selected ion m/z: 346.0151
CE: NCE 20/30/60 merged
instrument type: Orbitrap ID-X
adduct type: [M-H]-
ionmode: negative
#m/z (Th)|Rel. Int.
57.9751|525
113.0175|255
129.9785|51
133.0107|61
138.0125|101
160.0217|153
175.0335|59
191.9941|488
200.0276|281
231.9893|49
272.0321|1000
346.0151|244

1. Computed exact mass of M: 347.0221
2. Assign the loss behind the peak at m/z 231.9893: C4H6N2S
3. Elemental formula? C15H13N3OS3
4. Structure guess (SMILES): Cc1csc(NC(=O)CSc2nc(-c3ccccc3)cs2)n1
